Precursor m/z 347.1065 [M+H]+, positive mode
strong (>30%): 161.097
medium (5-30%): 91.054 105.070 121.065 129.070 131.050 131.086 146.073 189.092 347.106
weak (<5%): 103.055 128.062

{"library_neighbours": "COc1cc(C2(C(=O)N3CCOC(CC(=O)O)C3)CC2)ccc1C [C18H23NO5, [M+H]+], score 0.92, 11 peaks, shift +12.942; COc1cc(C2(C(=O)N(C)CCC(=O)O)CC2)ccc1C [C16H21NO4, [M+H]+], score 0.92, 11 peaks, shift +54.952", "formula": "C17H18N2O4S", "fragments": "161.097 C11H13O+, 146.073 C10H10O+, 105.070 C8H9+", "smiles": "COc1cc(C2(C(=O)NCc3nc(C(=O)O)cs3)CC2)ccc1C", "instrument": "Bruker timsTOF Pro 2", "collision_energy": "stepped 20/40/60 eV", "ccs": "186.7"}
